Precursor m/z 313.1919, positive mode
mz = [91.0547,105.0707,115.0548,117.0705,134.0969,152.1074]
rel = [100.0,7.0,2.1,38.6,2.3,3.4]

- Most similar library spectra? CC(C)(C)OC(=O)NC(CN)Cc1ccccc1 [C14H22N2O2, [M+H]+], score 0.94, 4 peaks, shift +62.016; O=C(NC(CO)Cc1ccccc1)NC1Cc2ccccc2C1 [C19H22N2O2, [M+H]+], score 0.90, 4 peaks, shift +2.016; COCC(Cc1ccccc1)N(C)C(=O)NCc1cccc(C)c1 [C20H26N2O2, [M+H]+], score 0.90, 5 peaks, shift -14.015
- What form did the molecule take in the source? [M+H]+
- Neutral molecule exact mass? 312.1838
- Candidate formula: C19H24N2O2
- Key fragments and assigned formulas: 152.1074 C9H14NO+; 117.0705 C9H9+; 105.0707 C8H9+; 91.0547 C7H7+
- List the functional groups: alcohol; urea; benzene ring
- Canonical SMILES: O=C(NCCCc1ccccc1)NC(CO)Cc1ccccc1
- Instrument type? Bruker timsTOF Pro 2
- CE: 40 eV
- CCS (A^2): 171.5
